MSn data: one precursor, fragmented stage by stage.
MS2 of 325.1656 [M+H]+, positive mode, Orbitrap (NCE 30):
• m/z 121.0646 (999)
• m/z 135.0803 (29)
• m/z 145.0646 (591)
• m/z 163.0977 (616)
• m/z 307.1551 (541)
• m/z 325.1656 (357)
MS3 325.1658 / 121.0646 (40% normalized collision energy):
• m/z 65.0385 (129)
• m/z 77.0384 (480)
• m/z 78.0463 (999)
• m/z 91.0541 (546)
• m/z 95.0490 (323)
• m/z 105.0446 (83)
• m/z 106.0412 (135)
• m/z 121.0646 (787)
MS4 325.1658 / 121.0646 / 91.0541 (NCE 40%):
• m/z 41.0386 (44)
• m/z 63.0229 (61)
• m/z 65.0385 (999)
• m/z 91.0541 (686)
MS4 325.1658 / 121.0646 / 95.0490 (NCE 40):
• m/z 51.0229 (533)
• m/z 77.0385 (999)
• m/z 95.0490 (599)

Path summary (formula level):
C18H21N4O2+, minus C10H12N4O gives C8H9O+, minus CH2O gives C7H7+
C18H21N4O2+, minus C10H12N4O gives C8H9O+, minus C2H2 gives C6H7O+
Which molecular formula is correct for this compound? C18H20N4O2. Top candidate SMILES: CCc1nc2c(NC(=O)CCc3ccc(OC)cc3)cccn2n1. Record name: N-{2-ETHYL-[1,2,4]TRIAZOLO[1,5-A]PYRIDIN-8-YL}-3-(4-METHOXYPHENYL)PROPANAMIDE.
